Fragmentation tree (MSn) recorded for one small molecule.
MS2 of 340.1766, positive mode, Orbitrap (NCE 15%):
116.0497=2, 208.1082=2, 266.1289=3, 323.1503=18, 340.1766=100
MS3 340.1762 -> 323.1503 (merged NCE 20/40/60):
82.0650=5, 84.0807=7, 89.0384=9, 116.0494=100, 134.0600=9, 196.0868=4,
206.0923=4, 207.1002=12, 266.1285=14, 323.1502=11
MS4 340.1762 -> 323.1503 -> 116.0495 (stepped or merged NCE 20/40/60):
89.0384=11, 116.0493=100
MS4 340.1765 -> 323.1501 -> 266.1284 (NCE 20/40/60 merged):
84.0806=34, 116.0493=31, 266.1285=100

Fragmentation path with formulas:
C18H22N5O2+ -(H3N)-> C18H19N4O2+ -(C10H13N3O2)-> C8H6N+
C18H22N5O2+ -(H3N)-> C18H19N4O2+ -(C2H3NO)-> C16H16N3O+
1. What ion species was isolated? [M+H]+
2. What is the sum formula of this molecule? C18H21N5O2
3. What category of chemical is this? Benzene and substituted derivatives / Benzonitriles
4. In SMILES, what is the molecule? Cn1c(=O)cc(N2CCCC(N)C2)n(Cc2ccccc2C#N)c1=O
5. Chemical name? Alogliptin
